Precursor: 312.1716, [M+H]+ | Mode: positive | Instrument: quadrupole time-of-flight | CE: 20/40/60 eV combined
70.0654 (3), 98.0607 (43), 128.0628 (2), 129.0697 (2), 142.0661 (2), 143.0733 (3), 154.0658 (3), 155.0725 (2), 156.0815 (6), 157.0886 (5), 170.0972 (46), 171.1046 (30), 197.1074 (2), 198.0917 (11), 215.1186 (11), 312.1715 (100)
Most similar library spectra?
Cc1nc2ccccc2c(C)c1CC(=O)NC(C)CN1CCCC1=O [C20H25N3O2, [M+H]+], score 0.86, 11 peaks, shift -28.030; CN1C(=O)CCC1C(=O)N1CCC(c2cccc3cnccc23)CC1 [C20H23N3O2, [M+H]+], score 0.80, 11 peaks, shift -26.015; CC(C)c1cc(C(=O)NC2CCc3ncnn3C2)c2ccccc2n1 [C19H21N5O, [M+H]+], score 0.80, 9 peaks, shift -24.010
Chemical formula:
C18H21N3O2
Elemental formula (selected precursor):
C18H22N3O2+
What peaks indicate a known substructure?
70.0654 = pyrrolinium (proline/pyrrolidine immonium)
Can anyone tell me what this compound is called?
2-(2,4-dimethylquinolin-3-yl)-N-(1-methyl-5-oxopyrrolidin-3-yl)acetamide
Give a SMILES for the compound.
c1(C)c(CC(=O)NC2CC(=O)N(C)C2)c(C)nc2ccccc12
